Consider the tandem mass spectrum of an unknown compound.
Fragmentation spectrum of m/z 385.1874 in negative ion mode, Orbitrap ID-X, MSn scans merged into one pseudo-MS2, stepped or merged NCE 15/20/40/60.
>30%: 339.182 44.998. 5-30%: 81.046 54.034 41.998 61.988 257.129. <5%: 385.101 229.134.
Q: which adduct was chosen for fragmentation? [M+HCOO]-
Q: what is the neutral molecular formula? C19H24N4O2
Putative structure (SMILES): CC(C)CC(=O)N1CCc2cc(CNC(=O)c3ccnn3C)ccc21
Identify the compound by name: 1-METHYL-N-{[1-(3-METHYLBUTANOYL)-2,3-DIHYDRO-1H-INDOL-5-YL]METHYL}-1H-PYRAZOLE-5-CARBOXAMIDE
